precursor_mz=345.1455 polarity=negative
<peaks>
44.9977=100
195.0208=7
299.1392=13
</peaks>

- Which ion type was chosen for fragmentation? [M+HCOO]-
- MONOISOTOPIC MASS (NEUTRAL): 300.1474
- What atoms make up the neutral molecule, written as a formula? C17H20N2O3
- Which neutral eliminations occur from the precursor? CH2O2 (formic acid from the adduct) to 299.1392
- Anyone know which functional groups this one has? amide, benzene ring, pyridine
- Structure, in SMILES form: CCOCCOc1ccc(C(=O)NCc2cccnc2)cc1
- Instrument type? Orbitrap ID-X
- Which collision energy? 15% (normalized)
